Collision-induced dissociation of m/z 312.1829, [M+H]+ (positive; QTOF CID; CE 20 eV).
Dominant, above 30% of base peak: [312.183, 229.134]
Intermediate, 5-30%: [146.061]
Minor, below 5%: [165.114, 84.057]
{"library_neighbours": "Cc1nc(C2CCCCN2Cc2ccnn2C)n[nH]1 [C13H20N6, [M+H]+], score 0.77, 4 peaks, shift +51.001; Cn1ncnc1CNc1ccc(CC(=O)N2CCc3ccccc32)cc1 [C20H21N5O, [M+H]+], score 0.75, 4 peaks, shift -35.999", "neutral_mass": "311.1746", "formula": "C17H21N5O", "rdbe": "10", "groups": "methoxy, tertiary amine, nitrile, benzene ring, piperidine", "smiles": "C1CCN(Cc2cc(C#N)ccc2OC)C(c2n[nH]c(C)n2)C1"}
